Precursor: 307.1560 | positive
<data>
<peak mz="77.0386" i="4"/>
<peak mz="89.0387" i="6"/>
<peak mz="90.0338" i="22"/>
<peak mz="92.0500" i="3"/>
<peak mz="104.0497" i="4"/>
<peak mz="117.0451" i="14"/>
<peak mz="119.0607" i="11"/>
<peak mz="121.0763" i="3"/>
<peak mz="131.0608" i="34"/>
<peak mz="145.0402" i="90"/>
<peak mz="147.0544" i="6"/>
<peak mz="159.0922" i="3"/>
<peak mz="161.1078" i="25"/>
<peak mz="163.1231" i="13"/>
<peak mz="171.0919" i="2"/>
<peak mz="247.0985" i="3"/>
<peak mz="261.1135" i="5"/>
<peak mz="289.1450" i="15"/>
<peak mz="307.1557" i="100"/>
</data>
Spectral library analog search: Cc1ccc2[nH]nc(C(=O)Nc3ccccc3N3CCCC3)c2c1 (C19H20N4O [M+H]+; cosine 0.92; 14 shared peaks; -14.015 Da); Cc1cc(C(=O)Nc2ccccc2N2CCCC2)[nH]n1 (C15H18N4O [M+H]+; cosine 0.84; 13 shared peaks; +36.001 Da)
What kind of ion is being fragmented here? [M+H]+
Assigned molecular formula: C18H18N4O
What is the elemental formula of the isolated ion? C18H19N4O+
DBE: 12
What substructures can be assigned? amide, aniline nitrogen, benzene ring, pyrrolidine, pyrazole
Any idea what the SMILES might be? O=C(Nc1ccccc1N1CCCC1)c1[nH]nc2ccccc12
Which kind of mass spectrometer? Bruker timsTOF Pro 2
Which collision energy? 20/40/60 eV combined
Collision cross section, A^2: 171.9
